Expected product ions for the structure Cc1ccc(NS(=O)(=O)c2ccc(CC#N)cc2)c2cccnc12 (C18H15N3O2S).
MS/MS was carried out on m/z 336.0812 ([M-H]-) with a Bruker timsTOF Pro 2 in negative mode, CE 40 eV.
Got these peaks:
157.0769: 100
336.0814: 71
156.0691: 43
116.0500: 39
180.0122: 31
155.0612: 8
272.1177: 3
270.1051: 2
132.0449: 2
CCS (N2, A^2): 181.2
